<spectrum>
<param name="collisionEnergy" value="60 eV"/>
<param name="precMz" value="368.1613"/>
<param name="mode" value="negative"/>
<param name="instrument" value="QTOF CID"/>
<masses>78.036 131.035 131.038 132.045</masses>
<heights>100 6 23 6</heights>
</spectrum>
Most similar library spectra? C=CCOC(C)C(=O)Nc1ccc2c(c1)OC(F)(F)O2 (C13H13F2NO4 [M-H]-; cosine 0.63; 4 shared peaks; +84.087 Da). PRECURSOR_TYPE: [M-H]-. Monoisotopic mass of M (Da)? 369.1689. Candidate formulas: C20H23N3O4 (-0.8 ppm), C13H20FN9O3 (+3.4 ppm), C13H28FN5O2S2 (+4.7 ppm); 66 CHNOPSFCl formulas within 10 ppm. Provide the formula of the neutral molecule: C20H23N3O4. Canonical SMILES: CC1CN(Cc2ccccc2NC(=O)c2ccc(C(=O)O)nc2)CC(C)O1. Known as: 5-({2-[(2,6-dimethylmorpholin-4-yl)methyl]phenyl}carbamoyl)pyridine-2-carboxylic acid.
